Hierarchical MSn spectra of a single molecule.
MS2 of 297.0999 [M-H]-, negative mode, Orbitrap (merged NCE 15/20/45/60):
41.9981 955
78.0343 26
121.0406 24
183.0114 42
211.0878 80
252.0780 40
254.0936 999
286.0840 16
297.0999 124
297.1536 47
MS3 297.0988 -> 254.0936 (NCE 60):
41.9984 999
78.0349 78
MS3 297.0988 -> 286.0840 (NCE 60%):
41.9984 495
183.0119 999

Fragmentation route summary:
C15H13N4O3- -(CHNO)-> C14H12N3O2-
formula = C15H14N4O3
smiles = NC(=O)c1cccc(C(=O)NC(C(N)=O)c2ccccc2)n1
name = N2-[carbamoyl(phenyl)methyl]pyridine-2,6-dicarboxamide
